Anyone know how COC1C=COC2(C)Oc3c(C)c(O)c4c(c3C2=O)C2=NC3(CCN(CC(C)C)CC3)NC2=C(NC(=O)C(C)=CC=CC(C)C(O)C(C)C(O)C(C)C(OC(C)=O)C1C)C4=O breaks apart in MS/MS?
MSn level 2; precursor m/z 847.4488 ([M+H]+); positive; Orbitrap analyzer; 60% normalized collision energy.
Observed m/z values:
95.0850 : 999
91.0538 : 507
112.1115 : 457
67.0538 : 456
123.0800 : 445
107.0850 : 431
109.0643 : 429
95.0486 : 318
